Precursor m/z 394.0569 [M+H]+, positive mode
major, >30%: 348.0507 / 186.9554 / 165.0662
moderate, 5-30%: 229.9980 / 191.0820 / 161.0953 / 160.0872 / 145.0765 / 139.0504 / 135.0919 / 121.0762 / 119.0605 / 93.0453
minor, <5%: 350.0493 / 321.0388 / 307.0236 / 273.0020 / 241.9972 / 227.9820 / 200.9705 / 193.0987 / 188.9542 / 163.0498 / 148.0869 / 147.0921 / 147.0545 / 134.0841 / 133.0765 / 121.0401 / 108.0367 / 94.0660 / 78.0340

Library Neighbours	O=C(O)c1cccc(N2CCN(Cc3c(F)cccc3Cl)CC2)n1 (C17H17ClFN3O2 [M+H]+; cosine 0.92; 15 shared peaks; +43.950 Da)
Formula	C17H17BrFN3O2
Fragments	348.0507 C16H16BrFN3+, 191.0820 C10H11N2O2+, 186.9554 C7H5BrF+, 165.0662 C8H9N2O2+, 119.0605 C7H7N2+
Neutral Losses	CH2O2 (formic acid (or H2O + CO)) to 348.0507
Smiles	O=C(O)c1cccc(N2CCN(Cc3cc(Br)ccc3F)CC2)n1
Instrument	Bruker timsTOF Pro 2
Collision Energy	40 eV
Ccs	180.5
